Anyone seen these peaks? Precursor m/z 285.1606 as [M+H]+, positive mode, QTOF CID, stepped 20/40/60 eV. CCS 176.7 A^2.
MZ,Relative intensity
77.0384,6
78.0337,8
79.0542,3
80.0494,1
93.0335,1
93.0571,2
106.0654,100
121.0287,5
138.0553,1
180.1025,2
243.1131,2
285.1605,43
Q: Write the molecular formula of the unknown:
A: C17H20N2O2
Q: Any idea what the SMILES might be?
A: O(c1ccc(C(=O)NCCc2cccnc2)cc1)C(C)C
